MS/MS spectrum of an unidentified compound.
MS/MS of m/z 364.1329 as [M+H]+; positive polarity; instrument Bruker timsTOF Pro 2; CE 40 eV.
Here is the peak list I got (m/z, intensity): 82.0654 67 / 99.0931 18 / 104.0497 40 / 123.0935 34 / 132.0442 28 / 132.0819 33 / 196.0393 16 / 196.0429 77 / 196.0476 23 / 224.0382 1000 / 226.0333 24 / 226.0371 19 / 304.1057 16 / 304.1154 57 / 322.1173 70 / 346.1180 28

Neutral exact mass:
363.1253
Which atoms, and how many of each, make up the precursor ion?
C17H22N3O4S+
Suggest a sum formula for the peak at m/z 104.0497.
C7H6N+
What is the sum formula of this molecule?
C17H21N3O4S
Unsaturation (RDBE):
9
Write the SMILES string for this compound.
O=C1CC2CCC(CN1)N2C(=O)c1cccc(N2CCCS2(=O)=O)c1
